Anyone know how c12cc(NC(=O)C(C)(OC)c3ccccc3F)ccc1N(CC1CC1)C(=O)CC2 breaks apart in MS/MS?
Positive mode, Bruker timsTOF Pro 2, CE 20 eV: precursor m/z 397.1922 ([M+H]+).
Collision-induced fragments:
peak	m/z	rel. int.	ion
1	397.193	999	C23H26FN2O3+
2	365.166	343	C22H22FN2O2+
3	337.172	199	C21H22FN2O+
4	311.119	105	C18H16FN2O2+
5	323.119	48	C19H16FN2O2+
6	121.045	42	C8H6F+
7	295.125	36	C18H16FN2O+
8	283.125	33	C17H16FN2O+
9	149.040	30	C9H6FO+
10	355.146	25	C20H20FN2O3+
11	153.071	22	C9H10FO+
CCS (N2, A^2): 205.4
